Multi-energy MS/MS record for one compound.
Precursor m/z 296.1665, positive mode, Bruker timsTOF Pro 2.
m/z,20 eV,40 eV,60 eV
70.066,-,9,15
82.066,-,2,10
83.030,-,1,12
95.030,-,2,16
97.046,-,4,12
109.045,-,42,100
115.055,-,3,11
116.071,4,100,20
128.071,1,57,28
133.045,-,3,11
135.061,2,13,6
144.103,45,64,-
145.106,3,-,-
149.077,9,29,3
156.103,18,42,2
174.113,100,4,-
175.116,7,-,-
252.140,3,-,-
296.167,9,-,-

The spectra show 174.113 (C8H16NO3+) as the strongest signal at low energy, with 109.045 (C7H6F+) taking its place at high energy.
Adduct: [M+H]+
Fragments: 174.113 C8H16NO3+; 156.103 C8H14NO2+; 149.077 C10H10F+; 144.103 C7H14NO2+; 135.061 C9H8F+; 133.045 C9H6F+; 128.071 C6H10NO2+; 116.071 C5H10NO2+
Formula: C16H22FNO3
Smiles: C1CC(N(C)CC(=O)OCC)CC(c2ccc(F)cc2)O1
